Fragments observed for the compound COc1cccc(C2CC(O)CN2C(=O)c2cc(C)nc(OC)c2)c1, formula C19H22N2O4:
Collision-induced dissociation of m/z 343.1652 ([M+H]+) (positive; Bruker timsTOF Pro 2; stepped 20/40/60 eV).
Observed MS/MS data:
tall, over 30%:
343.1662
medium, 5 to 30%:
123.0681 144.0568 150.0552 159.0664 191.0820 209.0928
short, up to 5%:
122.0604
Ion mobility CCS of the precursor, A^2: 177.8
